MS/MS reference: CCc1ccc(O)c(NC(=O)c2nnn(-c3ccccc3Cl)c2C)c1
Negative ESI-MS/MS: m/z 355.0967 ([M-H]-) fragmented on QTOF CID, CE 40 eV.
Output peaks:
{126.011, 0.17}  {128.050, 0.04}[C9H6N-]  {131.038, 0.62}  {146.061, 0.67}[C9H8NO-]  {147.032, 0.24}  {148.076, 0.05}[C9H10NO-]  {162.056, 1.00}[C9H8NO2-]  {164.027, 0.76}
Ion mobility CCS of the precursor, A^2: 187.2
